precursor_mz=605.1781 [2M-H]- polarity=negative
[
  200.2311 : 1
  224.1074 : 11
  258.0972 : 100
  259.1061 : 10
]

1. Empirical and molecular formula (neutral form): C16H17NO3S
2. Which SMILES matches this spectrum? Cc1cscc1C(=O)Nc1ccc(C(C)(C)C(=O)O)cc1
3. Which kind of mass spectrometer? Bruker timsTOF Pro 2
4. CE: 60 eV
5. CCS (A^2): 243.0
